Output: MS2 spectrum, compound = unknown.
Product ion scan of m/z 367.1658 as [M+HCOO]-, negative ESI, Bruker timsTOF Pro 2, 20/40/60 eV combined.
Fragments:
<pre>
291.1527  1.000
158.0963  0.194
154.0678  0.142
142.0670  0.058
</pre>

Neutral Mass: 322.1681
Precursor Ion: C21H23N2O4-
Fragments: 291.1527 C19H19N2O-; 158.0963 C11H12N-; 154.0678 C11H8N-
Formula: C20H22N2O2
Rdbe: 11
Groups: amide, alcohol, benzene ring, indole
Smiles: Cn1cc(CCC(=O)NC(CO)c2ccccc2)c2ccccc21
